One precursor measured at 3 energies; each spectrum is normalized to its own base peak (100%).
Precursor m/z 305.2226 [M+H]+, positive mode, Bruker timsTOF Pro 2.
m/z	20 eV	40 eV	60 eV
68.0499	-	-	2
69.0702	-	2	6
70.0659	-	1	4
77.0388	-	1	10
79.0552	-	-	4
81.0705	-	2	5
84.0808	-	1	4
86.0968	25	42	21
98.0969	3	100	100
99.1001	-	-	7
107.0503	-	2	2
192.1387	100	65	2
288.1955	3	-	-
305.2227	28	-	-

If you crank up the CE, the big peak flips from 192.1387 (C12H18NO+) to 98.0969 (C6H12N+).
Q: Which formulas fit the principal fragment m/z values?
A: 192.1387 C12H18NO+, 98.0969 C6H12N+, 86.0968 C5H12N+
Q: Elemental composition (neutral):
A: C18H28N2O2
Q: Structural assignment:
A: CC(C)CC(N)C(=O)N1CCC(COc2ccccc2)CC1
